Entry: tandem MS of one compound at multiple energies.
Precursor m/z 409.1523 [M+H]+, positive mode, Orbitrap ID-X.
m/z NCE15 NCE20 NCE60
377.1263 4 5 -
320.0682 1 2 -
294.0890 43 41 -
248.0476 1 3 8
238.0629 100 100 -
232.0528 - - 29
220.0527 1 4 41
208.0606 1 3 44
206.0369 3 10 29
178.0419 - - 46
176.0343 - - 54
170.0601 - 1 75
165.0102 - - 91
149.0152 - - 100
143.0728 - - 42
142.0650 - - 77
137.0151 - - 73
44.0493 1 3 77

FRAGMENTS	294.0890 C15H17ClNO3+, 238.0629 C12H13ClNO2+, 232.0528 C13H11ClNO+, 220.0527 C12H11ClNO+, 208.0606 C10H10NO4+, 206.0369 C11H9ClNO+, 178.0419 C10H9ClN+, 170.0601 C11H8NO+
FORMULA	C20H25ClN2O5
CLASS	Organoheterocyclic compounds > Pyridines and derivatives > Hydropyridines
NAME	Levamlodipine
SMILES	CCOC(=O)C1=C(COCCN)NC(C)=C(C(=O)OC)C1c1ccccc1Cl
